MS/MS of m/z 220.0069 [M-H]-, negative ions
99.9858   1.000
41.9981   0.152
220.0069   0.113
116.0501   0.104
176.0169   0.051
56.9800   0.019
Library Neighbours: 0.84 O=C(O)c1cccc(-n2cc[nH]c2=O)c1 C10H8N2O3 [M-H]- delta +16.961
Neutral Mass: 221.0147
Formula: C10H7NO3S
Fragments: 176.0169 C9H6NOS-; 99.9858 C3H2NOS-
Neutral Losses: CO2 (carbon dioxide) to 176.0169
Groups: carboxylic acid, benzene ring, thiazole
Smiles: O=C(O)c1cccc(Oc2nccs2)c1
Instrument: Orbitrap ID-X
Collision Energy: NCE 20/30/60 merged
